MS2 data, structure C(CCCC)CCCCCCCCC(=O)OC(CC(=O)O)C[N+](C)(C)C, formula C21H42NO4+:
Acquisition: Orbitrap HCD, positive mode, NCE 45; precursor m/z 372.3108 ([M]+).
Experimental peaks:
57.0696 [0.02], 60.0805 [0.09], 85.0280 [1.00], 144.1016 [0.02]
